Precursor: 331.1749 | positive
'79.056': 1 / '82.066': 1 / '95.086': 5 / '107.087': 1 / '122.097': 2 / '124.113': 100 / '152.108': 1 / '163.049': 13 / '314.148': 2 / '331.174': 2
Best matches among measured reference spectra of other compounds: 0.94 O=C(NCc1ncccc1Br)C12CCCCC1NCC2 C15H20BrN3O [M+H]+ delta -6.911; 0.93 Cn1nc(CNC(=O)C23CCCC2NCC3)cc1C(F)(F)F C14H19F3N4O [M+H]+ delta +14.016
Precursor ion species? [M+H]+
MolecularFormula: C15H21F3N4O
Which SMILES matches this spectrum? Cn1nc(CNC(=O)C23CCCCC2NCC3)cc1C(F)(F)F
Instrument: Bruker timsTOF Pro 2
CE: 40 eV
CCS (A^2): 179.4
